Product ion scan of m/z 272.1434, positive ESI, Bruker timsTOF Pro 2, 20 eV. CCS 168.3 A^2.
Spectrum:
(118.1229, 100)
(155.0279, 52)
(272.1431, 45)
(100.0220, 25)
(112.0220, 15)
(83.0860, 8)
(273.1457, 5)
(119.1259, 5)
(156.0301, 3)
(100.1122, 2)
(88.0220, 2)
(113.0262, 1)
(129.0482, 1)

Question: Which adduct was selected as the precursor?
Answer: [M+H]+
Question: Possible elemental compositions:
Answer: C12H21N3O2S (+2.5 ppm), C7H16F3N7O (-2.7 ppm), C9H19F2N3O4 (+6.5 ppm), C8H21N3O7 (-6.7 ppm), C14H22ClNO2 (+8.2 ppm); 16 CHNOPSFCl formulas within 10 ppm
Question: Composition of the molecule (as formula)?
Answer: C12H21N3O2S
Question: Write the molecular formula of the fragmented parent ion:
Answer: C12H22N3O2S+
Question: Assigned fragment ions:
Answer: 155.0279 C6H7N2OS+, 118.1229 C6H16NO+, 100.0220 C4H6NS+
Question: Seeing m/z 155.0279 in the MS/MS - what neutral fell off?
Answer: C6H15NO
Question: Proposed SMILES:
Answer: c1nc(C)sc1CNC(=O)NC(CO)CC(C)C
